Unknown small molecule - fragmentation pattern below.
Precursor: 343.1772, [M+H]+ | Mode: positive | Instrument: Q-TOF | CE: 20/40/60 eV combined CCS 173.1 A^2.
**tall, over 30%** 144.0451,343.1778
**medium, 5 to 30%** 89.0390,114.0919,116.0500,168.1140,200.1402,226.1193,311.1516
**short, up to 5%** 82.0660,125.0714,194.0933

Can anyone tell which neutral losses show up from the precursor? CH4O (methanol) to 311.1516
What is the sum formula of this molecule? C18H22N4O3
Proposed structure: COCCN1C(=O)NC2CN(C(=O)c3cc4ccccc4[nH]3)CCC21
Record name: (3aR,7aS)-5-(1H-indole-2-carbonyl)-1-(2-methoxyethyl)-octahydro-1H-imidazo[4,5-c]pyridin-2-one
